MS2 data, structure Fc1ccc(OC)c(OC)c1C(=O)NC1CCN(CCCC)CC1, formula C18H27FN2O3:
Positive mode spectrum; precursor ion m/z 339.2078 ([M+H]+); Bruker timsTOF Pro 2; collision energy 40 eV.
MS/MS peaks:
Peak m/z: 84.0813, 98.0972, 138.1287, 139.0198, 140.0272, 140.1439, 168.0225, 183.0458
I(rel): 3, 24, 2, 5, 13, 51, 18, 100
CCS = 180.0
